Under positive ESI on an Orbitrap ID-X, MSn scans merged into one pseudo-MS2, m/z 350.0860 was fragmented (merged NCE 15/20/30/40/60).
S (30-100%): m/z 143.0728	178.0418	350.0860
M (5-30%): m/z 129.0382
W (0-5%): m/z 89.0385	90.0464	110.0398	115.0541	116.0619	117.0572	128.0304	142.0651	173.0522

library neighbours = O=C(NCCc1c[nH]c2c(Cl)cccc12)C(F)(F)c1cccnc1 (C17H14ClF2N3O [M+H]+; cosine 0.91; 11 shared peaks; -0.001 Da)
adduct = [M+H]+
formula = C17H14ClF2N3O
fragments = 178.0418 C10H9ClN+, 143.0728 C10H9N+, 129.0382 C6H5F2N+
rdbe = 11
groups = amide; benzene ring; pyridine; indole; aryl chloride
smiles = O=C(NCCc1c[nH]c2ccc(Cl)cc12)C(F)(F)c1cccnc1
